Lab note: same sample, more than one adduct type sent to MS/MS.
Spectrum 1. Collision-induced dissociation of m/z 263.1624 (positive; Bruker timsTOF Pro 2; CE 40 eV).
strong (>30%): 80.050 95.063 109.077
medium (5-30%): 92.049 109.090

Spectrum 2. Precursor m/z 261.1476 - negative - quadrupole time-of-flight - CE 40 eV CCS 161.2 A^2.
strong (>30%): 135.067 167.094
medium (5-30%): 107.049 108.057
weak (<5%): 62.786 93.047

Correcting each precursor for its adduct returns 262.1551 from 263.1624 as [M+H]+, 262.1549 from 261.1476 as [M-H]-.
Molecular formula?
C12H18N6O
Annotate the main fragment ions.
from the [M+H]+ precursor, 109.077 C6H9N2+; 92.049 C6H6N+; 80.050 C5H6N+
2D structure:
c1(CN2CC(OC)C(c3c[nH]nn3)C2)n[nH]cc1C
Common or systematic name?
4-[(3S,4S)-4-methoxy-1-[(4-methyl-1H-pyrazol-3-yl)methyl]pyrrolidin-3-yl]-1H-1,2,3-triazole
